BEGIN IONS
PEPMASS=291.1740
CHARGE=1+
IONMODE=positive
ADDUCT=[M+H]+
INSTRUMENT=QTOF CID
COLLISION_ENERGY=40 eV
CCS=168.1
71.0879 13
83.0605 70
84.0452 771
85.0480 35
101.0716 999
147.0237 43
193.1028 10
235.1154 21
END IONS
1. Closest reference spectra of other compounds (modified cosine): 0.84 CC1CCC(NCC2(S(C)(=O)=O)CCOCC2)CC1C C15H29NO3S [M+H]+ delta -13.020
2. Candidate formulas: C13H26N2O3S (+1.1 ppm), C16H22F4 (+3.3 ppm), C8H21F3N6O2 (-3.7 ppm), C18H23FO2 (-5.1 ppm), C15H27ClO3 (+6.4 ppm); 14 CHNOPSFCl formulas within 10 ppm
3. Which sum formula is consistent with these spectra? C13H26N2O3S
4. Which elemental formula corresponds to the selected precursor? C13H27N2O3S+
5. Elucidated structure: CC(C)(C)CS(=O)(=O)NC1CC(=O)N(C(C)(C)C)C1
6. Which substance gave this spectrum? N-(1-tert-butyl-5-oxopyrrolidin-3-yl)-2,2-dimethylpropane-1-sulfonamide
